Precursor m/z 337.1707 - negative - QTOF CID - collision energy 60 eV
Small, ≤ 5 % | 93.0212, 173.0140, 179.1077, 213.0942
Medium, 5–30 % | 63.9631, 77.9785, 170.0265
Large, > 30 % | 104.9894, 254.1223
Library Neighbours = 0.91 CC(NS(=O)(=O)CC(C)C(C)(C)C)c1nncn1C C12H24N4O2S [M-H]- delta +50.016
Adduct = [M-H]-
Formula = C16H26N4O2S
Precursor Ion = C16H25N4O2S-
Fragments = 254.1223 C13H20NO2S-, 213.0942 C11H17O2S-, 77.9785 CH2O2S-, 63.9631 O2S-
Smiles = CC(NS(=O)(=O)CC12CC3CC(CC(C3)C1)C2)c1nncn1C
Name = 1-(adamantan-1-yl)-N-[1-(4-methyl-4H-1,2,4-triazol-3-yl)ethyl]methanesulfonamide
